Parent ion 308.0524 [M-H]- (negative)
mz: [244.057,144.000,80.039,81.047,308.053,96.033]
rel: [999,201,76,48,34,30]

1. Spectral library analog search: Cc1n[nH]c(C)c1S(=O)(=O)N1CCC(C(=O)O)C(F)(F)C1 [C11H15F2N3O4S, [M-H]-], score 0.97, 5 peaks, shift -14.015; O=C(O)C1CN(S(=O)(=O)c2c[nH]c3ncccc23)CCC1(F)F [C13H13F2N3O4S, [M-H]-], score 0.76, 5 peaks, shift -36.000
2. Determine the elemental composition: C10H13F2N3O4S
3. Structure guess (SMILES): Cc1[nH]ncc1S(=O)(=O)N1CCC(C(=O)O)C(F)(F)C1
4. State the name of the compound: 3,3-difluoro-1-[(5-methyl-1H-pyrazol-4-yl)sulfonyl]piperidine-4-carboxylic acid
5. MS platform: Bruker timsTOF Pro 2
6. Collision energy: 20/40/60 eV combined
7. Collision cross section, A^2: 159.7
